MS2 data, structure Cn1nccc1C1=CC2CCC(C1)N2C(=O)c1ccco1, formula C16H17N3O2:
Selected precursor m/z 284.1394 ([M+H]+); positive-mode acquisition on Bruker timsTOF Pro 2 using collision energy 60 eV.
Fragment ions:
95.0134:100 160.0875:18 117.0581:12 91.0550:12 130.0658:8 131.0661:8 157.0769:6 95.0612:5
CCS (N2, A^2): 168.4
